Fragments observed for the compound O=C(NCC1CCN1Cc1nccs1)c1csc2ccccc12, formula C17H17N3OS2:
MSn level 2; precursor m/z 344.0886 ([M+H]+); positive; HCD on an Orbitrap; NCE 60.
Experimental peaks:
s (above 30% of base peak): [98.006 [C4H4NS+]]
m (5-30%): [82.065 [C5H8N+]	116.016	127.032 [C5H7N2S+]	161.006 [C9H5OS+]]
w (below 5%): [54.034 [C3H4N+]	100.075 [C5H10NO+]	133.011 [C8H5S+]]
